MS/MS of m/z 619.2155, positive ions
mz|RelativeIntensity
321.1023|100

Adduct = [2M+Na]+
Neutral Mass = 298.1129
Formula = C14H16F2N2O3
Instrument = Bruker timsTOF Pro 2
Collision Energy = 40 eV
Ccs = 231.2
